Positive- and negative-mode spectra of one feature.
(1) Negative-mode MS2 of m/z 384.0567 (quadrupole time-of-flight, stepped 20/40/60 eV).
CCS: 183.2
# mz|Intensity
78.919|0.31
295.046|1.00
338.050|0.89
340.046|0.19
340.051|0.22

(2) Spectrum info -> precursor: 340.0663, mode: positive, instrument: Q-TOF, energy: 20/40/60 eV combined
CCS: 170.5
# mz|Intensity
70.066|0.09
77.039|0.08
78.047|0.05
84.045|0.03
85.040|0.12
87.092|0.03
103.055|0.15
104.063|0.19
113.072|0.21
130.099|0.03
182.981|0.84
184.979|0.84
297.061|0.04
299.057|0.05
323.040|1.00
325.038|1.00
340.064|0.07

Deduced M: 339.0585 from 384.0567 as [M+HCOO]-, 339.0590 from 340.0663 as [M+H]+.
Formula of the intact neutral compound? C14H18BrN3O2
Annotated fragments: from the [M+H]+ precursor, 323.040 C14H16BrN2O2+, 182.981 C8H8Br+, 113.072 C5H9N2O+, 104.063 C8H8+, 103.055 C8H7+
Structure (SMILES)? Cc1ccc(CC(=O)NC2CCN(C(N)=O)C2)cc1Br
